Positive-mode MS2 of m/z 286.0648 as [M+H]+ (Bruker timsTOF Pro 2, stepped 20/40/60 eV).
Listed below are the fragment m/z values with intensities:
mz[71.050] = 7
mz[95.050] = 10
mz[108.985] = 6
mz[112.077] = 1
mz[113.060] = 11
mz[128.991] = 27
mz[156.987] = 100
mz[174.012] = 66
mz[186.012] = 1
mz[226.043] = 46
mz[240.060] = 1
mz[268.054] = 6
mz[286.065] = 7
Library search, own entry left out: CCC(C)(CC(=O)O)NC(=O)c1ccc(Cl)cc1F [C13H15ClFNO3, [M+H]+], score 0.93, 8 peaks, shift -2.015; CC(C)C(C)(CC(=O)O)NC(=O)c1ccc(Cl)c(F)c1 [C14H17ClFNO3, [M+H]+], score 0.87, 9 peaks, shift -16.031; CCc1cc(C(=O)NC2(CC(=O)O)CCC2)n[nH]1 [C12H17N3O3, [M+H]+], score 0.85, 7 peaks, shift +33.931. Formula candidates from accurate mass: C13H13ClFNO3 (+2.5 ppm), C8H13F2N3O4S (-6.9 ppm), C15H12NO3P (+7.2 ppm), C7H13F5NO3P (+7.7 ppm), C7H16N3O5PS (+9.5 ppm); 42 CHNOPSFCl formulas within 10 ppm. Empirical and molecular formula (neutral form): C13H13ClFNO3. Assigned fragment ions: 226.043 C11H10ClFNO+, 174.012 C7H6ClFNO+, 156.987 C7H3ClFO+. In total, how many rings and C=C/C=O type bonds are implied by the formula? 7. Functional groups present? carboxylic acid; amide; benzene ring; aryl fluoride; aryl chloride. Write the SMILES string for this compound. O=C(O)CC(NC(=O)c1cc(Cl)ccc1F)C1CC1.
